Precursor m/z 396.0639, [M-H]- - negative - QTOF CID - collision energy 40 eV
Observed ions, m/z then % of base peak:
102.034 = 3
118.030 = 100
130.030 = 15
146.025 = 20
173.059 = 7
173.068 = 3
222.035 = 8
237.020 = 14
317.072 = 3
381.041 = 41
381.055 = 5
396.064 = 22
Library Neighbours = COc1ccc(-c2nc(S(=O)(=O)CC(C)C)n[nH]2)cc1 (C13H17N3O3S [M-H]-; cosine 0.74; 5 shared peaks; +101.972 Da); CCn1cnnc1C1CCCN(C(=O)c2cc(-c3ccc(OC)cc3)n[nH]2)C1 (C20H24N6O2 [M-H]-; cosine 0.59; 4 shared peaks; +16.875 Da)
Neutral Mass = 397.0708
Formula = C17H14F3N3O3S
Fragments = 381.055 C17H12F3N2O3S-; 381.041 C16H10F3N3O3S-
Groups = sulfone, methoxy, benzene ring, trifluoromethyl
Smiles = COc1ccc(-c2nc(S(=O)(=O)Cc3ccc(C(F)(F)F)cc3)n[nH]2)cc1
Name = 5-(4-methoxyphenyl)-3-{[4-(trifluoromethyl)phenyl]methanesulfonyl}-1H-1,2,4-triazole
